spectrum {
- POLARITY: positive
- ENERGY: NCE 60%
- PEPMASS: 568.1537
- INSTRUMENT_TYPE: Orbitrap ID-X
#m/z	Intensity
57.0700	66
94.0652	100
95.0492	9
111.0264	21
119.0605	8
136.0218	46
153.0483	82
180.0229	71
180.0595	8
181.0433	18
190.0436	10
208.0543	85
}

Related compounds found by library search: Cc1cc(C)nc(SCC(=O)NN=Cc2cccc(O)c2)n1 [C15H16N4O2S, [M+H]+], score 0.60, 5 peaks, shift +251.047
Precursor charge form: [M+H]+
Possible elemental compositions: C23H29N5O8S2 (+1.2 ppm), C27H25N3O11 (-4.4 ppm), C15H34Cl2F2N5O9P (+4.4 ppm); 325 CHNOPSFCl formulas within 5 ppm
Determine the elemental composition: C23H29N5O8S2
Annotated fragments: 208.0543 C9H10N3OS+; 153.0483 C7H9N2S+; 94.0652 C6H8N+
Proper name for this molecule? Cefcapene pivoxil
Enter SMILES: C(=O)(OCOC(=O)C1=C(COC(N)=O)CSC2C(NC(=O)C(=CCC)c3csc(N)n3)C(=O)N12)C(C)(C)C
